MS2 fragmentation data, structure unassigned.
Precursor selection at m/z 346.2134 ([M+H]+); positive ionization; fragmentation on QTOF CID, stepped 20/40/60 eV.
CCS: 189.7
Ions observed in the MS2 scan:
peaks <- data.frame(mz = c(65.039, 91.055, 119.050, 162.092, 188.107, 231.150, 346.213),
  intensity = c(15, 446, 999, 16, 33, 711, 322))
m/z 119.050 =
C8H7O+
Seeing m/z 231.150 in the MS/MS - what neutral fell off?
C5H9NO2
Identify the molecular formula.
C19H27N3O3
Present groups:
amide; tertiary amine; benzene ring; piperazine; morpholine
Assigned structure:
Cc1ccccc1C(=O)N1CCN(C(C)C(=O)N2CCOCC2)CC1
